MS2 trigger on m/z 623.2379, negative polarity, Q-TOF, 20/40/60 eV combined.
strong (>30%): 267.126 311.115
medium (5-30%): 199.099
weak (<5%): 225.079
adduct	[2M-H]-
formula	C16H16N4O3
fragments	311.115 C16H15N4O3-; 267.126 C15H15N4O-; 199.099 C11H11N4-
name	1-{[3-(3-cyclopropyl-1H-1,2,4-triazol-5-yl)phenyl]carbamoyl}cyclopropane-1-carboxylic acid
smiles	c1cc(NC(=O)C2(C(=O)O)CC2)cc(-c2nc(C3CC3)n[nH]2)c1
